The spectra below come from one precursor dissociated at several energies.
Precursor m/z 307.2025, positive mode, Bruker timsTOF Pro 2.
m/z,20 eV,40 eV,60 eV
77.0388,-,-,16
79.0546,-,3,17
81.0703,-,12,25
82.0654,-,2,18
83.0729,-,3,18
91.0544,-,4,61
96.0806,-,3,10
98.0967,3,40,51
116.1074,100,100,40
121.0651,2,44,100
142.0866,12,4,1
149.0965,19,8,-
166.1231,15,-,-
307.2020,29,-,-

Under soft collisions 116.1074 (C6H14NO+) leads; under hard collisions 121.0651 (C8H9O+) leads.
- What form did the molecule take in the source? [M+H]+
- MS2 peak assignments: 166.1231 C10H16NO+; 149.0965 C10H13O+; 142.0866 C7H12NO2+; 121.0651 C8H9O+; 116.1074 C6H14NO+; 98.0967 C6H12N+; 96.0806 C6H10N+; 91.0544 C7H7+
- Elemental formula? C17H26N2O3
- Propose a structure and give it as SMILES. COc1cccc(CC(C)NC(=O)N2CCC(C)C2CO)c1
